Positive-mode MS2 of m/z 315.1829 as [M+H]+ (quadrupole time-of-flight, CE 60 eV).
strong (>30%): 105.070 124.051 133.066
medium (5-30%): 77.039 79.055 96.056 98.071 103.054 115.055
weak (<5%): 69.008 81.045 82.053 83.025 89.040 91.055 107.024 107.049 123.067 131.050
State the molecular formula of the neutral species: C17H22N4O2. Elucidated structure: Cc1cc(NC(=O)NC2CCc3c(O)cccc32)nn1C(C)C.
